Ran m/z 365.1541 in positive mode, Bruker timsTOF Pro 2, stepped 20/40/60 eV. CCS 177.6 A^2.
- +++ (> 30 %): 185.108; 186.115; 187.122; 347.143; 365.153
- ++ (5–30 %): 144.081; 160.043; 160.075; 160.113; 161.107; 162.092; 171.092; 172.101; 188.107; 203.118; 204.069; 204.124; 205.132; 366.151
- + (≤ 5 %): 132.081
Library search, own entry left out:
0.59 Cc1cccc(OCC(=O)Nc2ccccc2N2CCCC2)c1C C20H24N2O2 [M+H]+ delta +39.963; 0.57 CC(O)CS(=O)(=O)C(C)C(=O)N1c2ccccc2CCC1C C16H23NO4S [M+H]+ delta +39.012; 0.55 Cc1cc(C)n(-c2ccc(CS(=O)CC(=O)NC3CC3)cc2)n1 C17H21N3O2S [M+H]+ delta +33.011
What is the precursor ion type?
[M+H]+
What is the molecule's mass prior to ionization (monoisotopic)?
364.1457
Based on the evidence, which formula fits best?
C18H24N2O4S
Observed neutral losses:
H2O (water) to 347.143
Annotated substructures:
amide; sulfone; benzene ring
State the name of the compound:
4-(1-acetyl-2,3-dihydro-1H-indole-5-carbonyl)-7,7-dimethyl-1lambda6,4-thiazepane-1,1-dione
Best-matching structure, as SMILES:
C1(C)(C)CCN(C(=O)c2ccc3c(c2)CCN3C(C)=O)CCS1(=O)=O
